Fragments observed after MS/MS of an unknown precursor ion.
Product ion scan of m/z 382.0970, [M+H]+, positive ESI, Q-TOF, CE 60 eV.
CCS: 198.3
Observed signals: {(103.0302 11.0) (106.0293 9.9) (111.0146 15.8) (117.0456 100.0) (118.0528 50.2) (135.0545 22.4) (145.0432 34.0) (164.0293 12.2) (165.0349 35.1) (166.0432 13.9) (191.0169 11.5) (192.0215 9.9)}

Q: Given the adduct [M+H]+, what is the neutral mass? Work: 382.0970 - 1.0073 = 381.0897 Da.
Of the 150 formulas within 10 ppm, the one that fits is C18H15N5O3S (+0.4 ppm, RDBE 14).
How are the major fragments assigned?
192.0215 C8H6N3OS+, loss of C10H10N2O2
166.0432 C7H8N3S+, loss of C11H8N2O3
164.0293 C7H6N3S+, loss of C11H10N2O3
118.0528 C7H6N2+, loss of C11H10N3O3S
117.0456 C7H5N2+, loss of C11H11N3O3S
Formula C18H15N5O3S - structure CCOC(=O)Nc1nc2ccc(NC(=O)c3ccnc4[nH]ccc34)cc2s1.
